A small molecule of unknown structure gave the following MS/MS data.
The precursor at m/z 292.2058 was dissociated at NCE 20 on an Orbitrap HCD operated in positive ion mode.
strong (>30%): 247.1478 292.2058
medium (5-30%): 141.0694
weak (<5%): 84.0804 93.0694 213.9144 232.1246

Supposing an [M+H]+ ion, M works out to 292.2058 - 1.0073 = 291.1985 Da.
My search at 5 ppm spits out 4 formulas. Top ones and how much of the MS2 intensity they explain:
C21H25N -0.6 ppm, 97%
C11H23F2N7 +0.8 ppm, 97%
C13H29N3O2S +1.6 ppm, 93%
C18H26FNO -4.5 ppm, 10%
Tied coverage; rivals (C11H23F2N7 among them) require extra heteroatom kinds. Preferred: C21H25N, -0.6 ppm, RDBE 10.
Proposed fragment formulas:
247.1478 C19H19+, loss of dimethylamine or ethylamine (C2H7N)
232.1246 C18H16+, loss of C3H10N
141.0694 C11H9+, loss of C10H17N
84.0804 C5H10N+, loss of C16H16
Compound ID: Melitracen; molecular formula C21H25N; SMILES CN(C)CCC=C1c2ccccc2C(C)(C)c2ccccc21
Name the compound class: Benzenoids > Anthracenes
